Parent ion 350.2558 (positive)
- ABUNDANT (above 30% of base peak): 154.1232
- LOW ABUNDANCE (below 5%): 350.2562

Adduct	[M+H]+
Candidate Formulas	C15H32FN5O3 (-1.1 ppm), C18H31N5O2 (+2.1 ppm), C17H35NO6 (+6.0 ppm), C18H36FNO2S (+9.9 ppm); 12 CHNOPSFCl formulas within 10 ppm
Formula	C18H31N5O2
Precursor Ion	C18H32N5O2+
Fragments	154.1232 C9H16NO+
Groups	amide, tertiary amine, morpholine, pyrazole
Smiles	CN(C)CCn1ccc(NC(=O)CC2(N3CCOCC3)CCCC2)n1
Instrument	Bruker timsTOF Pro 2
Collision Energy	stepped 20/40/60 eV
Ccs	186.9
